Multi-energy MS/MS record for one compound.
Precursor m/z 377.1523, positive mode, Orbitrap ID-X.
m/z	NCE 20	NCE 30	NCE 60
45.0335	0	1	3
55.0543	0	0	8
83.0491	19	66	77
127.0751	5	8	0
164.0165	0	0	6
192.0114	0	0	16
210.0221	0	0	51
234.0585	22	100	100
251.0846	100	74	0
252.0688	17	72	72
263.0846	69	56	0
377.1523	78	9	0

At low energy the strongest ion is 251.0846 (C12H15N2O2S+), but at high energy 234.0585 (C12H12NO2S+) outgrows it.
Adduct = [M+H]+
Fragments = 263.0846 C13H15N2O2S+; 251.0846 C12H15N2O2S+; 234.0585 C12H12NO2S+; 192.0114 C9H6NO2S+; 83.0491 C5H7O+
Formula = C19H24N2O4S
Smiles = CCCn1ccc2sc(C)c(C(=O)N3CCC4(CC3)OCCO4)c2c1=O
Name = 3-{1,4-DIOXA-8-AZASPIRO[4.5]DECANE-8-CARBONYL}-2-METHYL-5-PROPYL-4H,5H-THIENO[3,2-C]PYRIDIN-4-ONE
